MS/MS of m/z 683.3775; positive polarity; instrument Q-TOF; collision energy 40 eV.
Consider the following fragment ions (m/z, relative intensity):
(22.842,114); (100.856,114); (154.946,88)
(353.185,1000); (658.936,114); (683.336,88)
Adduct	[2M+Na]+
Formula	C19H26N2O3
